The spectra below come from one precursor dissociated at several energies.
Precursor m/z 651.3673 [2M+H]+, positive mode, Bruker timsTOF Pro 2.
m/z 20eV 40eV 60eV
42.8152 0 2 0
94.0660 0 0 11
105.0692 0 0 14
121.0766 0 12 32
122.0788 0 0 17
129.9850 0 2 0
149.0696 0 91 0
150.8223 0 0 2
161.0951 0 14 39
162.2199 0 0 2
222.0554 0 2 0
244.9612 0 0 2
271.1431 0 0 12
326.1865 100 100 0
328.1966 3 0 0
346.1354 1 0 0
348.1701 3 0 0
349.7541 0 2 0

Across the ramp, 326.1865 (C19H24N3O2+) is the base peak at the low end and 161.0951 (C11H13O+) at the high end.
Major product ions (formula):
326.1865 C19H24N3O2+; 161.0951 C11H13O+; 149.0696 C8H9N2O+; 121.0766 C7H9N2+; 105.0692 C8H9+
Based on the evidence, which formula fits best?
C19H23N3O2
Structure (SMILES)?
COc1cccc(C2CC2CNC(=O)c2cnn(C)c2C2CC2)c1
